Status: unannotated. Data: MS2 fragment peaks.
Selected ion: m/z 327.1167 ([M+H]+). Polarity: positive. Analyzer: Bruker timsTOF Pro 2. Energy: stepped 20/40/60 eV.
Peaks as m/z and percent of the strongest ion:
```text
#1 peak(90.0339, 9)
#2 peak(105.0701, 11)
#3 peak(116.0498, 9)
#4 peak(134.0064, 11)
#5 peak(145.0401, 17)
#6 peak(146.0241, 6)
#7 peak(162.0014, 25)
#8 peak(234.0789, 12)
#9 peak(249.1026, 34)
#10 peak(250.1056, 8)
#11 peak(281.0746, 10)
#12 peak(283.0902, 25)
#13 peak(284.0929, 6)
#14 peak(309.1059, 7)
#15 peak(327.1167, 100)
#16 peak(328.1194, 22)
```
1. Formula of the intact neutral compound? C18H18N2O2S
2. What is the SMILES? Cc1cc(C)cc(-n2c(SCCO)nc3ccccc3c2=O)c1
